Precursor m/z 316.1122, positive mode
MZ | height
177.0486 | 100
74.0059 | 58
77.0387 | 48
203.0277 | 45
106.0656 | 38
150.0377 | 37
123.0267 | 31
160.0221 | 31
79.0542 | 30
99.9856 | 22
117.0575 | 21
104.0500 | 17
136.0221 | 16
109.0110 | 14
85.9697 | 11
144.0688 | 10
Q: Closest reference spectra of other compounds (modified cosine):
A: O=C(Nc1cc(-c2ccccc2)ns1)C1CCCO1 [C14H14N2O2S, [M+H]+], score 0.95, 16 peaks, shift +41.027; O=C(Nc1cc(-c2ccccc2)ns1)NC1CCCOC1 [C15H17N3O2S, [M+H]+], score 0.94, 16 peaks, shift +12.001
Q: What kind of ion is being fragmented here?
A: [M+H]+
Q: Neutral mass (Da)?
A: 315.1041
Q: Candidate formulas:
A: C16H17N3O2S (+2.5 ppm), C18H18ClNO2 (+7.4 ppm), C13H18F5NS (-9.8 ppm); 49 CHNOPSFCl formulas within 10 ppm
Q: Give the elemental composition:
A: C16H17N3O2S
Q: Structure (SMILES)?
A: O=C(Nc1cc(-c2ccccc2)ns1)NC1C=CC(CO)C1
Q: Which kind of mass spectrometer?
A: Bruker timsTOF Pro 2
Q: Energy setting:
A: 60 eV
Q: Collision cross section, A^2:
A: 176.6
